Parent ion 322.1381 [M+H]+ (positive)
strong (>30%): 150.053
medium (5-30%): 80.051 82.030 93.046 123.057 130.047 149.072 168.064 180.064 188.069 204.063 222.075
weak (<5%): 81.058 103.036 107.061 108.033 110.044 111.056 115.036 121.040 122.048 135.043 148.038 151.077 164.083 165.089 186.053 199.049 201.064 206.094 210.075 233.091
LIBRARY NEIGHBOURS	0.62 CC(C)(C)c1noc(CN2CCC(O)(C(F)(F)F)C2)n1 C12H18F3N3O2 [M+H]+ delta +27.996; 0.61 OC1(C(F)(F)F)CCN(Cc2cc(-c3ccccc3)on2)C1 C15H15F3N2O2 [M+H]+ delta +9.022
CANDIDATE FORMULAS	C13H18F3N3O3 (+2.5 ppm), C11H15N9O3 (+3.2 ppm), C11H15F4N7 (-5.2 ppm); 40 CHNOPSFCl formulas within 10 ppm
FORMULA	C13H18F3N3O3
FRAGMENTS	168.064 C6H9F3NO+, 150.053 C6H7F3N+, 148.038 C6H5F3N+
SMILES	COCc1nc(OC)cc(N2CCC(O)(C(F)(F)F)CC2)n1
INSTRUMENT	Bruker timsTOF Pro 2
COLLISION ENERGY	60 eV
CCS	170.9
